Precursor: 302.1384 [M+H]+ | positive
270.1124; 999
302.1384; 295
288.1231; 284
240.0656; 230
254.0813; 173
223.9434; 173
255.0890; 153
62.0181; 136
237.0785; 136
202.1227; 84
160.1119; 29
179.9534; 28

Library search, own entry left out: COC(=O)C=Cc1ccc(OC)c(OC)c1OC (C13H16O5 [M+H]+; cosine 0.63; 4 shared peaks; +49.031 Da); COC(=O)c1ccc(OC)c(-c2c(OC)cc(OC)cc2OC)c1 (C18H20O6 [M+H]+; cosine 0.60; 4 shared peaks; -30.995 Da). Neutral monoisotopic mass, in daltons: 301.1314. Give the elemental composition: C17H19NO4. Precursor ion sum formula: C17H20NO4+. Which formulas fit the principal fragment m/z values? 288.1231 C16H18NO4+; 270.1124 C16H16NO3+; 255.0890 C15H13NO3+; 254.0813 C15H12NO3+; 240.0656 C14H10NO3+. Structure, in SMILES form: COC(=O)c1c(O)cc(C(C)(C)C)n(-c2ccccc2)c1=O. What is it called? methyl 6-tert-butyl-4-hydroxy-2-oxo-1-phenyl-1,2-dihydro-3-pyridinecarboxylate. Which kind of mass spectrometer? Orbitrap ID-X. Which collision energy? stepped or merged NCE 20/30/60.
